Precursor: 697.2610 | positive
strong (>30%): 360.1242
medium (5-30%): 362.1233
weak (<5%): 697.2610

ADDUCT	[2M+Na]+
NEUTRAL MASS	337.1348
FORMULA	C17H23NO4S
INSTRUMENT	Bruker timsTOF Pro 2
COLLISION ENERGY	20/40/60 eV combined
CCS	261.6
